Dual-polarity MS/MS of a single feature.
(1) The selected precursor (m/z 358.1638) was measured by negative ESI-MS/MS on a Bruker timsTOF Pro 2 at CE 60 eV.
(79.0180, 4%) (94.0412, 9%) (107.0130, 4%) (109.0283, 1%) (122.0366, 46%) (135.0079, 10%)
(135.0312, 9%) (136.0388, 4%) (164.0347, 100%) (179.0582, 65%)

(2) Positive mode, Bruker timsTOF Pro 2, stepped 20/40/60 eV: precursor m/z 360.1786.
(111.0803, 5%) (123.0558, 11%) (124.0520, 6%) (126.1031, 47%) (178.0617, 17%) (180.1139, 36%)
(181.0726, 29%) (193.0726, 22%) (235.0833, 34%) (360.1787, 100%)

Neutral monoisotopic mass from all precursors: 359.1711 from 358.1638 as [M-H]-, 359.1713 from 360.1786 as [M+H]+.
1. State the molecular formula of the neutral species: C16H21N7O3
2. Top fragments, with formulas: from the [M+H]+ precursor, 235.0833 C10H11N4O3+; 193.0726 C8H9N4O2+; 181.0726 C7H9N4O2+; 180.1139 C9H14N3O+; 126.1031 C6H12N3+
3. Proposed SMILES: Cc1nn(C)c(NC(=O)CCn2cnc3c2c(=O)n(C)c(=O)n3C)c1C
